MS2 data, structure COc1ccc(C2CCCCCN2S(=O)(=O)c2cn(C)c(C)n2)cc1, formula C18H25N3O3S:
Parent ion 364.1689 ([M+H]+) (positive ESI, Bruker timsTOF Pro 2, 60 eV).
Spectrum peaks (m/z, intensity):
m/z = 77.0397, ab = 14, assignment = C6H5+ / m/z = 91.0553, ab = 47, assignment = C7H7+ / m/z = 95.0616, ab = 31, assignment = C5H7N2+ / m/z = 115.0548, ab = 17, assignment = C9H7+ / m/z = 117.0705, ab = 10, assignment = C9H9+ / m/z = 121.0657, ab = 100, assignment = C8H9O+ / m/z = 147.0814, ab = 11, assignment = C10H11O+ / m/z = 159.0229, ab = 16
